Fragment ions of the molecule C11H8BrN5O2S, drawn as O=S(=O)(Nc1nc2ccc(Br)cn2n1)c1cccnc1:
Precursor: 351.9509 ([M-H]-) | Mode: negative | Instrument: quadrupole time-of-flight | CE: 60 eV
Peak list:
<peaks>
74.0030(7)
78.0350(100) C5H4N-
78.9174(4) Br-
94.0289(5)
141.9951(17) C5H4NO2S-
182.0000(4)
</peaks>
CCS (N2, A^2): 169.0
